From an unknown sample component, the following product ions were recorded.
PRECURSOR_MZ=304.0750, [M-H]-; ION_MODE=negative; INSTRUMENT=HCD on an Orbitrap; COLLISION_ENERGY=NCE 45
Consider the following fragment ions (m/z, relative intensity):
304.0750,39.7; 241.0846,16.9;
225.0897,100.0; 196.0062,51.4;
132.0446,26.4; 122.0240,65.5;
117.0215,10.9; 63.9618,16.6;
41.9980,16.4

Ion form [M-H]-; neutral M computed as 304.0750 + 1.0073 = 305.0823.
25 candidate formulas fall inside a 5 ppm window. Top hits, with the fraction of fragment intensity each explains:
C8H16N7O2PS -0.3 ppm, 62%
C14H12FN3O4 +3.6 ppm, 78%
C14H15N3O3S -3.7 ppm, 100%
C10H17ClN5O2P +4.7 ppm, 78%
For C14H15N3O3S, m/z 63.9618 corresponds to O2S-; C14H12FN3O4 offers no such fragment.
Fragment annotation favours C14H15N3O3S, with a -3.7 ppm error and RDBE of 9.
Assign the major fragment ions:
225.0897 C13H11N3O-, loss of CH3O2S
196.0062 C8H6NO3S-, loss of C6H8N2
117.0215 C7H3NO-, loss of C7H11N2O2S
63.9618 O2S-, loss of C14H14N3O
41.9980 CNO-, loss of C13H14N2O2S; cyanate
Product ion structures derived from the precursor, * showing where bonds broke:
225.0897 *c1ccc(NC(=O)c2nc(C)cc(C)n2)cc1
196.0062 *C(=O)Nc1ccc(S(C)(=O)=O)cc1
117.0215 *C(=O)Nc1ccc(*)cc1
What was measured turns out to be Cc1cc(C)nc(C(=O)Nc2ccc(S(C)(=O)=O)cc2)n1, i.e. C14H15N3O3S.
